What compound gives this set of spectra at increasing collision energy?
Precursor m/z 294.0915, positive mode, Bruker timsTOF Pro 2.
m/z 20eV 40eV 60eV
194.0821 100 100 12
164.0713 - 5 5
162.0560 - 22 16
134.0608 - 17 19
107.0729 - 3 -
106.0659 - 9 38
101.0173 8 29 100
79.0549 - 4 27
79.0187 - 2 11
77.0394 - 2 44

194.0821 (C10H12NO3+) rules the low-energy spectrum, and 101.0173 (C3H5N2S+) rules the high-energy one.
1. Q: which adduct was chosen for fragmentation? [M+H]+
2. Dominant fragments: 194.0821 C10H12NO3+; 162.0560 C9H8NO2+; 134.0608 C8H8NO+; 106.0659 C7H8N+; 101.0173 C3H5N2S+
3. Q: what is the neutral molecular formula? C13H15N3O3S
4. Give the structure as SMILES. CCc1[nH]c(C(=O)Nc2nccs2)c(C)c1C(=O)OC
5. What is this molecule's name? methyl 2-ethyl-4-methyl-5-[(1,3-thiazol-2-yl)carbamoyl]-1H-pyrrole-3-carboxylate
